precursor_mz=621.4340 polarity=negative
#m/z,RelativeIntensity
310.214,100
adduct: [2M-H]-
formula: C16H29N3O3
fragments: 310.214 C16H28N3O3-
instrument: Bruker timsTOF Pro 2
collision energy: stepped 20/40/60 eV
ccs: 246.8
